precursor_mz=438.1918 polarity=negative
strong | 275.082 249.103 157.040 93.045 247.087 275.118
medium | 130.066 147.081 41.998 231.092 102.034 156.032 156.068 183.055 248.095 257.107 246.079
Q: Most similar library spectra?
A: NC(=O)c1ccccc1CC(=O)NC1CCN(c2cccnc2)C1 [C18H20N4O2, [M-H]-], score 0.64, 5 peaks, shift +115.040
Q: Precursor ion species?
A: [M-H]-
Q: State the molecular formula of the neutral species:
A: C26H25N5O2
Q: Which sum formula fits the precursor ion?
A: C26H24N5O2-
Q: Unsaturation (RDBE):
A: 17
Q: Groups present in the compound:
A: amide, benzene ring, pyridine, indole, piperazine
Q: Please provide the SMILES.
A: Cc1cccc(C(=O)Nc2c(C(=O)N3CCN(c4ccccn4)CC3)[nH]c3ccccc23)c1
Q: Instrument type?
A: Orbitrap ID-X
Q: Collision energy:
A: NCE 60%
